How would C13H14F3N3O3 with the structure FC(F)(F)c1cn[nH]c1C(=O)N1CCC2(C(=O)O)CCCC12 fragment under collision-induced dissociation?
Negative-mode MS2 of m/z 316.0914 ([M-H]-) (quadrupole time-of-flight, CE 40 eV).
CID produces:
strong (>30%): 88.0006 108.0069 135.0182 162.0317 276.0796 296.0860
medium (5-30%): 65.9990 113.0166 138.0112 151.0188 157.0771 185.0723 205.0787 212.0831 228.0787 232.0896 248.0844 256.0735 272.1022
